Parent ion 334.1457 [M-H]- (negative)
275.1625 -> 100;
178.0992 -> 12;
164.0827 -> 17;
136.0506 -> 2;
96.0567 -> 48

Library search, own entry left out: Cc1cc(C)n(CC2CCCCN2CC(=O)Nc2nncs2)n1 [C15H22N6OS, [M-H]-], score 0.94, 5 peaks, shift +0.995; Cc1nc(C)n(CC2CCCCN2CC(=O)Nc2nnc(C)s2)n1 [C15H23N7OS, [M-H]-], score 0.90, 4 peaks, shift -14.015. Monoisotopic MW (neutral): 335.1528. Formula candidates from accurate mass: C8H20F3N7O4 (+0.3 ppm), C14H21N7OS (+0.4 ppm), C13H23ClFN5O2 (+1.6 ppm), C11H19F2N7O3 (+3.7 ppm); 43 CHNOPSFCl formulas within 10 ppm. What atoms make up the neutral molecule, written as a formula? C14H21N7OS. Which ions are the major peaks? 178.0992 C9H12N3O-, 164.0827 C8H10N3O-, 96.0567 C4H6N3-. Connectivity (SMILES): Cc1nc(C)n(CC2CCCCN2CC(=O)Nc2nncs2)n1. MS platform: Bruker timsTOF Pro 2. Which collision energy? 40 eV. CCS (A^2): 179.1.
